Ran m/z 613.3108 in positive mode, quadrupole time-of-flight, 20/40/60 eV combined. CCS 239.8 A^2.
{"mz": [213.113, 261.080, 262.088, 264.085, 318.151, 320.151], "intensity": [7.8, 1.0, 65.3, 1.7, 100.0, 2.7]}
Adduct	[2M+Na]+
Formula	C16H25NO2S
Precursor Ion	C32H50N2NaO4S2+
Smiles	CC(C)CC(=O)Nc1cccc(CS(=O)C(C)(C)C)c1
